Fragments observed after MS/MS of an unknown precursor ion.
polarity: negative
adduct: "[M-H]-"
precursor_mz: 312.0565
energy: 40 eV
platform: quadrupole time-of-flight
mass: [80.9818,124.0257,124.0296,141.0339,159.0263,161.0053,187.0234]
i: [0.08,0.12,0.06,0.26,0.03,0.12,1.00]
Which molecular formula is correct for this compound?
C14H11N5O2S
Which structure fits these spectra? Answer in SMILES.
O=C(NCc1nnn[nH]1)c1cc2c(s1)-c1ccccc1OC2
